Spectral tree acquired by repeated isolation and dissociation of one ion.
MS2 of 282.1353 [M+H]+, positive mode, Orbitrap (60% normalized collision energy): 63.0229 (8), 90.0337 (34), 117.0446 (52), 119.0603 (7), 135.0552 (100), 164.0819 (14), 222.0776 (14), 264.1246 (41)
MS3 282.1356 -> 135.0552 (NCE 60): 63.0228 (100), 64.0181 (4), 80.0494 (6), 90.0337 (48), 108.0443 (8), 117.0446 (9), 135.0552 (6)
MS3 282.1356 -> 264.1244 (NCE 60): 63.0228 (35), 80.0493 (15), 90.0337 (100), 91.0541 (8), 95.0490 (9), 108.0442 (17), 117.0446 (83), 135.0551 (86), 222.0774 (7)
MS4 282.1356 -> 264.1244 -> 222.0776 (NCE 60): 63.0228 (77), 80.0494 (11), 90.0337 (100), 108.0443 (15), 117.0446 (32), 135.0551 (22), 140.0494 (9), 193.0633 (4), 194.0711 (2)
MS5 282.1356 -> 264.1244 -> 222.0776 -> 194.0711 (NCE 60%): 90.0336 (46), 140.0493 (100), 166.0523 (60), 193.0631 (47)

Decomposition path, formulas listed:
C15H16N5O+ -(C8H9N3)-> C7H7N2O+
C15H16N5O+ -(H2O)-> C15H14N5+ -(C3H6)-> C12H8N5+ -(N2)-> C12H8N3+
Formula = C15H15N5O
Smiles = Cc1nc(C(=O)Nc2cc3n(n2)CCCC3)ccc1C#N
